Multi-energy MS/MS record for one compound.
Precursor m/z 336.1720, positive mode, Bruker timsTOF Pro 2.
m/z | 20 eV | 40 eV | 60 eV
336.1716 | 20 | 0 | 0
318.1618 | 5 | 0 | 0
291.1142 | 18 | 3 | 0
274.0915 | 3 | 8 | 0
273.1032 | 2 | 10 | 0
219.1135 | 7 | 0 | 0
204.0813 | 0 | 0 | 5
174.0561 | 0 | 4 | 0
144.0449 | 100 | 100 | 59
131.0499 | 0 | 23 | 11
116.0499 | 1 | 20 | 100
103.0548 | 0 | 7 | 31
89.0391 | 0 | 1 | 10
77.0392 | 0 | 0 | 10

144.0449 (C9H6NO+) dominates at low energy and 116.0499 (C8H6N+) at high energy.
Q: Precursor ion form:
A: [M+H]+
Q: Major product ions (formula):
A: 291.1142 C18H15N2O2+, 144.0449 C9H6NO+, 131.0499 C9H7O+, 116.0499 C8H6N+, 103.0548 C8H7+
Q: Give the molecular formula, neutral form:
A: C20H21N3O2
Q: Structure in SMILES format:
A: CN(C)C(=O)c1cccc(CCNC(=O)c2ccc3cc[nH]c3c2)c1
Q: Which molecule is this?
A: N-{2-[3-(dimethylcarbamoyl)phenyl]ethyl}-1H-indole-6-carboxamide
